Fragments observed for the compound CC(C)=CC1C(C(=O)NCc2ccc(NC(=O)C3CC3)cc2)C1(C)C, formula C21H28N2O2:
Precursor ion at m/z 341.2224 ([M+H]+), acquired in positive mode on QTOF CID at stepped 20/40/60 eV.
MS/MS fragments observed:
106.066 100 C7H8N+
123.117 3 C9H15+
151.112 3 C10H15O+
162.092 4 C10H12NO+
168.139 12 C10H18NO+
174.092 60 C11H12NO+
217.098 3 C12H13N2O2+
341.223 19 C21H29N2O2+
CCS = 195.0
